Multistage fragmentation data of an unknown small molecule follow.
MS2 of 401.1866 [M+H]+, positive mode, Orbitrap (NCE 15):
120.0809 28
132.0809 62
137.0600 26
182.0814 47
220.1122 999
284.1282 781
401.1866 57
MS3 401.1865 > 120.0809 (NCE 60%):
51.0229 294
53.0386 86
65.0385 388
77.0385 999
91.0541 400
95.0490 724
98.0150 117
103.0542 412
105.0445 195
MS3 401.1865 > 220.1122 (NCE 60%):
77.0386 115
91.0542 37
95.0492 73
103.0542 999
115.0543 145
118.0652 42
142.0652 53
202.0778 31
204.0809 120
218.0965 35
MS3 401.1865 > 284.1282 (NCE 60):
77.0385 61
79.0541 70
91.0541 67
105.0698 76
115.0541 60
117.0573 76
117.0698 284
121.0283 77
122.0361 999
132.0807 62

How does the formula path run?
C25H25N2O3+ -(C17H15NO3)-> C8H10N+
C25H25N2O3+ -(C9H11NO3)-> C16H14N+
C25H25N2O3+ -(C8H7N)-> C17H18NO3+
Elemental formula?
C25H24N2O3
SMILES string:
COc1ccccc1OCC(=O)NCC(c1ccccc1)c1c[nH]c2ccccc12
